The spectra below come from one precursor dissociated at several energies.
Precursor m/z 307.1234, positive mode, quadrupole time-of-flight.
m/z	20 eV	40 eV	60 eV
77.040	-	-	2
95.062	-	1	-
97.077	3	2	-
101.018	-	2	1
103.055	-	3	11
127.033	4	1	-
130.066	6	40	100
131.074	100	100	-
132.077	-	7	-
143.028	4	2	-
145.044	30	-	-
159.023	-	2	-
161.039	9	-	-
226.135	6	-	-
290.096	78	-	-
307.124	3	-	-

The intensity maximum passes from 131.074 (C9H9N+) at low energy to 130.066 (C9H8N+) at high energy.
1. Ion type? [M+H]+
2. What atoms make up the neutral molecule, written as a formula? C14H18N4O2S
3. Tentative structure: Cc1nc(S(=O)(=O)NC2Cc3ccccc3C2N)cn1C
4. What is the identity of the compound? N-[(1R,2R)-1-amino-2,3-dihydro-1H-inden-2-yl]-1,2-dimethyl-1H-imidazole-4-sulfonamide
